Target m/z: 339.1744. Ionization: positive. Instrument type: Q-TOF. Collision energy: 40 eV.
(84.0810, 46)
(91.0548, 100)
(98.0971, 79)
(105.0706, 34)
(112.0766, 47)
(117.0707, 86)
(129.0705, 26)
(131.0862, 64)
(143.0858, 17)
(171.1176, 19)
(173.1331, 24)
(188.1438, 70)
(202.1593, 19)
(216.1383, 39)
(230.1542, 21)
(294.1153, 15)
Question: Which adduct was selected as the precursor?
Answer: [M+H]+
Question: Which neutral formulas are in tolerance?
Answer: C17H26N2O3S (+2.1 ppm), C12H27ClN6OS (+4.6 ppm), C14H22N6O4 (-9.3 ppm); 44 CHNOPSFCl formulas within 10 ppm
Question: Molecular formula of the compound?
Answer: C17H26N2O3S
Question: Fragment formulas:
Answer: 216.1383 C14H18NO+; 188.1438 C13H18N+; 131.0862 C10H11+; 117.0707 C9H9+; 112.0766 C6H10NO+; 98.0971 C6H12N+; 91.0548 C7H7+; 84.0810 C5H10N+
Question: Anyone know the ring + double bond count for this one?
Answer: 6
Question: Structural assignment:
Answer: CN(C)S(=O)(=O)CC(=O)N1CCCCC1CCc1ccccc1
